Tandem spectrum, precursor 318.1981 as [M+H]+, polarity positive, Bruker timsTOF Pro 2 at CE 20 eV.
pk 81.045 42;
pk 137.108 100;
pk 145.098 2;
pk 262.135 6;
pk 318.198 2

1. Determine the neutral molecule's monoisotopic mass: 317.1903
2. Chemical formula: C18H24FN3O
3. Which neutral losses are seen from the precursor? C4H8 (butene) to 262.135
4. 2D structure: CC(C)(C)n1cc(CN2CCOC(c3cccc(F)c3)C2)cn1
